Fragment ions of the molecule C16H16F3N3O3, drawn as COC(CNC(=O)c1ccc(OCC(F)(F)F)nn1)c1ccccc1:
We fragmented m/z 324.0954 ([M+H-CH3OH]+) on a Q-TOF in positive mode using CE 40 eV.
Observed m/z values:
- 91.0553;26
- 95.0250;11
- 103.0552;22
- 118.0657;7
- 167.0736;10
- 177.0277;100 C6H4F3N2O+
- 205.0224;24 C7H4F3N2O2+
- 233.0417;9
